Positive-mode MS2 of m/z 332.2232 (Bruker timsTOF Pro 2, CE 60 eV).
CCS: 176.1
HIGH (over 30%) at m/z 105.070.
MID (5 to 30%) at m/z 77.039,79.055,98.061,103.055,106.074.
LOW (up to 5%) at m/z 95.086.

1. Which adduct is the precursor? [M+H]+
2. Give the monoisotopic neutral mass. 331.2147
3. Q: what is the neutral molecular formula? C20H29NO3
4. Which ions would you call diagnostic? 77.039 = phenyl
5. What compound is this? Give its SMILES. c1cccc(C2(CNC(=O)C3(O)CCOCC3)CCCCC2)c1C
